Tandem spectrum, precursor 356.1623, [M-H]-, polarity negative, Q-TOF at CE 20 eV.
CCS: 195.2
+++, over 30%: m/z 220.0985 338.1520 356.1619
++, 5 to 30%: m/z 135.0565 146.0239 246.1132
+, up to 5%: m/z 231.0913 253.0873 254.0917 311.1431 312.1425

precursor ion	C19H22N3O4-
fragments	338.1520 C19H20N3O3-; 246.1132 C14H16NO3-; 220.0985 C12H14NO3-; 146.0239 C8H4NO2-; 135.0565 C7H7N2O-
neutral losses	H2O (water) to 338.1520
formula	C19H23N3O4
rdbe	10
groups	amide, alcohol, benzene ring, pyrazole
smiles	O=C(NC1CC(O)C1n1cccn1)c1ccc(OC2CCOCC2)cc1
